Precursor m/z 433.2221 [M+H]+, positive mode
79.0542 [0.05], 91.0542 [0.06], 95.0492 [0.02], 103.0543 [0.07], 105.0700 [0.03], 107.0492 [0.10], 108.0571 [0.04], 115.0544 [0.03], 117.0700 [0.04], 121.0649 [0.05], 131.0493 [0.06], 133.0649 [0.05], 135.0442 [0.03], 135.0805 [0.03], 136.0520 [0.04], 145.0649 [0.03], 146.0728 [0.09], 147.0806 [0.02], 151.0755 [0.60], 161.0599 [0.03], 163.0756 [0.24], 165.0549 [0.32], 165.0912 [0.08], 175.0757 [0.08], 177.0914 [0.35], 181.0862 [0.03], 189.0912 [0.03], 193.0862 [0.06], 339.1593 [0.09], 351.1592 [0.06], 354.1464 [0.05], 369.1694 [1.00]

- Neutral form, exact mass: 432.2148
- Top-ranked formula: C24H32O7
- Do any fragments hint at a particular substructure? 107.0492 = hydroxybenzyl
- Class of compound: Dibenzylbutane lignans
- How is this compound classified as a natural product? Shikimates and Phenylpropanoids > Lignans > Dibenzylbutane lignans
- Name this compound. Niranthin
- Structure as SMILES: c1(CC(COC)C(COC)Cc2cc(OC)c3c(c2)OCO3)ccc(OC)c(OC)c1
- Family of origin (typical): Phyllanthaceae
- MS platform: Orbitrap ID-X
- CE: merged NCE 15/20/60
